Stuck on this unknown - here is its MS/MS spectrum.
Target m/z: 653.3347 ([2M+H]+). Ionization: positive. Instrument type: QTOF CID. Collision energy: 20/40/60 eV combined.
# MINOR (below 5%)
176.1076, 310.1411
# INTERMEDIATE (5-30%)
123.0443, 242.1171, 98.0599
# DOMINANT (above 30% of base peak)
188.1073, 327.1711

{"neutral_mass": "326.1630", "precursor_ion": "C38H45N4O6+", "fragments": "327.1711 C19H23N2O3+, 188.1073 C12H14NO+, 123.0443 C7H7O2+", "formula": "C19H22N2O3", "rdbe": "10", "groups": "amide; lactam; benzene ring; furan", "smiles": "CCc1occc1C(=O)NCc1ccc(CN2CCCC2=O)cc1", "name": "2-ethyl-N-({4-[(2-oxopyrrolidin-1-yl)methyl]phenyl}methyl)furan-3-carboxamide"}
